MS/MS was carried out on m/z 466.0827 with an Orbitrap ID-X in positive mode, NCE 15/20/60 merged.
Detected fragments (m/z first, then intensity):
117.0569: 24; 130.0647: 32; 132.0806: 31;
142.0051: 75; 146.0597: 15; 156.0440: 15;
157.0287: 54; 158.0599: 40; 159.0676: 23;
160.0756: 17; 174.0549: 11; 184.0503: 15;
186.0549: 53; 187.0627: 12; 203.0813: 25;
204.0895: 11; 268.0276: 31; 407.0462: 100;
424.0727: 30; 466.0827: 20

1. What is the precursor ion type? [M+H]+
2. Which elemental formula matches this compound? C20H20ClN3O6S
3. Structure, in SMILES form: COc1ccc(Cl)cc1NS(=O)(=O)c1cc(-c2c(C)noc2NC(C)=O)ccc1OC
4. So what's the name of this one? N-(4-{3-[(5-CHLORO-2-METHOXYPHENYL)SULFAMOYL]-4-METHOXYPHENYL}-3-METHYL-1,2-OXAZOL-5-YL)ACETAMIDE
